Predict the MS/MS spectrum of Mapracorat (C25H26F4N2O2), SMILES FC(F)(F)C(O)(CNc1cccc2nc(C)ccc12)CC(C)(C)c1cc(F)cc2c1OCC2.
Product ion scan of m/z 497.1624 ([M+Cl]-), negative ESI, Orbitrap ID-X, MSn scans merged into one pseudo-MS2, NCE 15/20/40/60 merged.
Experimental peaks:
497.1616:100 450.9863:27 391.1815:18 361.0909:37 308.9724:39 264.9830:18 173.0716:35 161.0330:33 158.0485:13
